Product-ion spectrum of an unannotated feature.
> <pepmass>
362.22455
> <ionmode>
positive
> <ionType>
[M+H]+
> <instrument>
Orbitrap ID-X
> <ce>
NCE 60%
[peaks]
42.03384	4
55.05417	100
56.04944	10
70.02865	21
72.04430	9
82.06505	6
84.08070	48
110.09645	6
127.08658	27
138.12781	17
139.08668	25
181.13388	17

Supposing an [M+H]+ ion, M works out to 362.22455 - 1.0073 = 361.2173 Da.
Mass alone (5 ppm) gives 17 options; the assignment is C20H28FN3O2, error +2.0 ppm, RDBE 8.
Reading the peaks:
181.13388 C10H17N2O+, loss of C10H12FNO
139.08668 C7H11N2O+, loss of C13H18FNO
138.12781 C9H16N+, loss of C11H13FN2O2
127.08658 C6H11N2O+, loss of C14H18FNO
84.08070 C5H10N+, loss of C15H19FN2O2; tetrahydropyridinium (piperidine type)
70.02865 C3H4NO+, loss of C17H25FN2O
55.05417 C4H7+, loss of C16H22FN3O2
These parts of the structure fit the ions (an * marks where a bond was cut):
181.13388 *C(=O)NC1CCN(CC2CC2)CC1
139.08668 *CN1CCC(NC(*)=O)CC1
138.12781 *C1CCN(CC2CC2)CC1
127.08658 *C(=O)NC1CCN(*)CC1
Pretty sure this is O=C(NC1CCN(CC2CC2)CC1)N1CCOC(c2cccc(F)c2)C1 - formula checks out as C20H28FN3O2.
